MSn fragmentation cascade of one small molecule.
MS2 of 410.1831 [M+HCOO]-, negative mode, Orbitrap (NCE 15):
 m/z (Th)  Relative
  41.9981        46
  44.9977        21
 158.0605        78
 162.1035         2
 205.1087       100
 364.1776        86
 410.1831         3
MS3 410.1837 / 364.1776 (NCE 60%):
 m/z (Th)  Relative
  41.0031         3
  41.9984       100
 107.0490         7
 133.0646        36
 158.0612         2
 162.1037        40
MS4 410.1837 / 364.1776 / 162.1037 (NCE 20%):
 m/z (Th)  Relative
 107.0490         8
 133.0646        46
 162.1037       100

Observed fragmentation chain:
C21H24N5O4-, minus CH2O2 gives C20H22N5O2-, minus C11H10N2O2 gives C9H12N3-
- What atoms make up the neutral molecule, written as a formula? C20H23N5O2
- Which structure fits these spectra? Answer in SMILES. O=C(Nc1ccc(N2CCCC2)nc1)NC1CC(=O)N(c2ccccc2)C1
- Compound: 3-(5-oxo-1-phenylpyrrolidin-3-yl)-1-[6-(pyrrolidin-1-yl)pyridin-3-yl]urea
